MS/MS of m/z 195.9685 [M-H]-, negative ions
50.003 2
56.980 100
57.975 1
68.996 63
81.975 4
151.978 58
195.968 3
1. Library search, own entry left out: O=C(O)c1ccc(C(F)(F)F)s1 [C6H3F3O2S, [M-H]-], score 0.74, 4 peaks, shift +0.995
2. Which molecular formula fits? C5H2F3NO2S
3. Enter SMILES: O=C(O)c1csc(C(F)(F)F)n1
4. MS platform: Orbitrap ID-X, MSn scans merged into one pseudo-MS2
5. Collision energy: merged NCE 15/20/40/60
